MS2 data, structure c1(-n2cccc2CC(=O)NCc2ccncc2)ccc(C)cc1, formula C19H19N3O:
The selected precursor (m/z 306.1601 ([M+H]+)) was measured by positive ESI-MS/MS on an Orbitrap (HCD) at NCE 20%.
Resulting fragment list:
strong (>30%): 170.096 [C12H12N+] 306.160 [C19H20N3O+]
medium (5-30%): 109.076 [C6H9N2+] 135.055 [C7H7N2O+]
weak (<5%): 172.112 [C12H14N+] 198.091 [C13H12NO+]
